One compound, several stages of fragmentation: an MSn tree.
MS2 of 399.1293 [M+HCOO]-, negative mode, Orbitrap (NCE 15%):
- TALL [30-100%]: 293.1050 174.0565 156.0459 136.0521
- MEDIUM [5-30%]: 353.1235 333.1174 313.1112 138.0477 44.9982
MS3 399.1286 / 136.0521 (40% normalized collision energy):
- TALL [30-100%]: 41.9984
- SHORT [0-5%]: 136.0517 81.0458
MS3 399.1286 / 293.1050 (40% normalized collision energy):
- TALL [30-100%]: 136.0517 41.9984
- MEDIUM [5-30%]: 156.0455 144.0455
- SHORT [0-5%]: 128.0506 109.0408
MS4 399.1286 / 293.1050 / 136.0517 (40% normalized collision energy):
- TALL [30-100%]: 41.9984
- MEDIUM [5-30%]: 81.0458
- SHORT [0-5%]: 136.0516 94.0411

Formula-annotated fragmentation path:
C17H18F3N4O4-, minus C11H12F3NO3 gives C6H6N3O-
1. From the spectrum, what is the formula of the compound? C16H17F3N4O2
2. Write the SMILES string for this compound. FC(F)(F)Cn1ccnc1CNC(=O)NC1c2ccccc2CC1O
